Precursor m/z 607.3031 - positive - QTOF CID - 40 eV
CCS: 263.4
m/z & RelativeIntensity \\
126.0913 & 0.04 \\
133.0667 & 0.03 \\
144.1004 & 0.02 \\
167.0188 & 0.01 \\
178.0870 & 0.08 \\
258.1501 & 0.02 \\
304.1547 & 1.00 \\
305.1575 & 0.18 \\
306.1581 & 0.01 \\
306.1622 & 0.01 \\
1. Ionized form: [2M+H]+
2. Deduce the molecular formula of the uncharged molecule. C17H21NO4
3. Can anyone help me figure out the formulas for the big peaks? 304.1547 C17H22NO4+; 178.0870 C10H12NO2+; 126.0913 C7H12NO+
4. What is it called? 4-[2-(2,3-dihydro-1-benzofuran-5-yl)acetamido]cyclohexane-1-carboxylic acid
5. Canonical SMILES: O=C(Cc1ccc2c(c1)CCO2)NC1CCC(C(=O)O)CC1
